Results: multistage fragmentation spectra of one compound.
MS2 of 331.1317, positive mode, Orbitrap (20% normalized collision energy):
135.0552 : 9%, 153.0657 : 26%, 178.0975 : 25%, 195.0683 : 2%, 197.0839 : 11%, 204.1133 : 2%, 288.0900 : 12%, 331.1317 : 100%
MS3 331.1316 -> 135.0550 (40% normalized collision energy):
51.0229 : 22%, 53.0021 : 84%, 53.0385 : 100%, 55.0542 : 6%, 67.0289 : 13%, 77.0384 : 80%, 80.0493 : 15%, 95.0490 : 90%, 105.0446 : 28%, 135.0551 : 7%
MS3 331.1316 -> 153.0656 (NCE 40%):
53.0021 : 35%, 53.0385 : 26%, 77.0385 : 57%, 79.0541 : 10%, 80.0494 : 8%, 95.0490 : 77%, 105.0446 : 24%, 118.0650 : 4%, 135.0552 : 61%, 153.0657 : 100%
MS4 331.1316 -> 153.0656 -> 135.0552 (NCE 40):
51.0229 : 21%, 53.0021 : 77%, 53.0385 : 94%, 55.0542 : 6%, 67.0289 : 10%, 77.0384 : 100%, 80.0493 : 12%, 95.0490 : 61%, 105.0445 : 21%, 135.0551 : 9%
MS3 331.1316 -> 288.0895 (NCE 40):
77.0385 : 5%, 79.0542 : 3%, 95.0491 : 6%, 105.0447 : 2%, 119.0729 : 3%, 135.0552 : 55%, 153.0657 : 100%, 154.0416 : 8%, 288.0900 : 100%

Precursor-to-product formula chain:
C17H20ClN4O+ -(C10H13ClN2)-> C7H7N2O+
C17H20ClN4O+ -(C2H5N)-> C15H15ClN3O+
Precursor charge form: [M+H]+. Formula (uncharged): C17H19ClN4O. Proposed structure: O=C(c1cc(C2CC2)[nH]n1)N1CCN(c2ccc(Cl)cc2)CC1. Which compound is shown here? 1-(4-CHLOROPHENYL)-4-(3-CYCLOPROPYL-1H-PYRAZOLE-5-CARBONYL)PIPERAZINE.
